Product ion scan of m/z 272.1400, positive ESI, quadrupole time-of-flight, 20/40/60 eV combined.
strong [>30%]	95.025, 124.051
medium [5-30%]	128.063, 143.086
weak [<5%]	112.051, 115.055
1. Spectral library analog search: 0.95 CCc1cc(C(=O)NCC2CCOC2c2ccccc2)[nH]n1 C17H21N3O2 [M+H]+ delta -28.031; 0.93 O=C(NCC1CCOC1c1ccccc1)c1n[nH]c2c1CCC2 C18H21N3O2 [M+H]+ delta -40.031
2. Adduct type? [M+H]+
3. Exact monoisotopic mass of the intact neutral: 271.1321
4. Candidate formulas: C9H23Cl2N5 (-1.2 ppm), C15H17N3O2 (+2.4 ppm), C13H22NO3P (-3.7 ppm), C9H19F2N3O4 (-6.0 ppm), C7H22ClN7S (-6.9 ppm); 18 CHNOPSFCl formulas within 10 ppm
5. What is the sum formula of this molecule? C15H17N3O2
6. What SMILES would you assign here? C(=O)(NCC1CCOC1c1ccccc1)c1cc[nH]n1
